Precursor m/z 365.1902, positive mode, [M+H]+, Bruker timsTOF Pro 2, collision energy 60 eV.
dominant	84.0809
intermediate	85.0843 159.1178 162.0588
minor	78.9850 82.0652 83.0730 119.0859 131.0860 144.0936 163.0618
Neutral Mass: 364.1821
Formula: C19H28N2O3S
Fragments: 162.0588 C6H12NO2S+; 159.1178 C12H15+; 144.0936 C11H12+; 84.0809 C5H10N+; 83.0730 C5H9N+
Diagnostic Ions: 84.0809 = tetrahydropyridinium (piperidine type)
Smiles: C1CCC(C(=O)N2CCC(c3cc(C)cc(C)c3)C2)N(S(C)(=O)=O)C1
